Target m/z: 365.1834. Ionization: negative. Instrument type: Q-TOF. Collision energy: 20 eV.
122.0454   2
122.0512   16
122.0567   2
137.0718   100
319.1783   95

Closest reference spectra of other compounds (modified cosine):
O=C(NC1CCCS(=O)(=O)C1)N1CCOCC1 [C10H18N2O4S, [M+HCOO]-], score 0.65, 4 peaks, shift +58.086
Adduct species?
[M+HCOO]-
Which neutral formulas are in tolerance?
C16H24N4O3 (+1.1 ppm), C11H25ClN8O (+3.8 ppm), C10H25N8O2P (+4.3 ppm), C14H21FN8 (-6.6 ppm), C16H29FO3S (+9.5 ppm); 19 CHNOPSFCl formulas within 10 ppm
Give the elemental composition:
C16H24N4O3
Structure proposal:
N(CC1CCN(C(C)=O)CC1)C(=O)Nc1cc(C)cnc1OC
